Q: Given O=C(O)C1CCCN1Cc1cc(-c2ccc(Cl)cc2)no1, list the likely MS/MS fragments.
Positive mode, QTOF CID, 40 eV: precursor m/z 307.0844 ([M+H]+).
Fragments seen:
#Product m/z|I
70.0668|14
79.0555|8
82.0664|15
100.0767|100
106.0661|28
111.0005|22
128.0712|65
138.0115|18
138.9951|8
164.0269|57
192.0219|27
233.0843|17
